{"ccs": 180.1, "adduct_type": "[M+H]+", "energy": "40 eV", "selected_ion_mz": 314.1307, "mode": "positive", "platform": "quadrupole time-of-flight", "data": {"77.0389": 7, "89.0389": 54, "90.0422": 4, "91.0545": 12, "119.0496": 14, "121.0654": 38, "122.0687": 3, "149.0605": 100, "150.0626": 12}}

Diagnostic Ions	91.0545 = benzyl/tropylium; 77.0389 = phenyl
Formula	C17H16FN3O2
Smiles	COCc1cccc(C(=O)NCc2nc3cc(F)ccc3[nH]2)c1
